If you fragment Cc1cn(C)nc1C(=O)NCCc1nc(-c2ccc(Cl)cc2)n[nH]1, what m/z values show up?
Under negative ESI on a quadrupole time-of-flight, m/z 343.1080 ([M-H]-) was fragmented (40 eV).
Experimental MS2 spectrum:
<mz>149.0031 156.0569 164.0267 191.0251 192.0333 204.0325 247.0399 343.1087</mz>
<intensity>3 4 2 4 100 7 8 8</intensity>
